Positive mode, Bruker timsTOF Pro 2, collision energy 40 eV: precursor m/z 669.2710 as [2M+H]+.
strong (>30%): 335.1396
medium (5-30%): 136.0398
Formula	C20H18N2O3
Fragments	335.1396 C20H19N2O3+, 136.0398 C7H6NO2+
Groups	amide, benzene ring, pyridine
Smiles	Cc1ccc(Oc2ccccc2NC(=O)c2ccn(C)c(=O)c2)cc1
